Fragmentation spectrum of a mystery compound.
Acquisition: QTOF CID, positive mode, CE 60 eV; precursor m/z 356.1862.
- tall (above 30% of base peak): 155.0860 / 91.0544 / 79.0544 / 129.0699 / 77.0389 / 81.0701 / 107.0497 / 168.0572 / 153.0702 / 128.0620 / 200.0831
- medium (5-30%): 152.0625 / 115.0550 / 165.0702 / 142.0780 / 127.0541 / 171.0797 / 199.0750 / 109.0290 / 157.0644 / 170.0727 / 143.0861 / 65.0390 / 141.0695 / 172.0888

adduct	[M+H]+
precursor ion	C21H26NO4+
diagnostic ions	77.0389 = phenyl
formula	C21H25NO4
name	N-(4-hydroxycyclohexyl)-2-[4-(4-methylphenoxy)phenoxy]acetamide
smiles	Cc1ccc(Oc2ccc(OCC(=O)NC3CCC(O)CC3)cc2)cc1
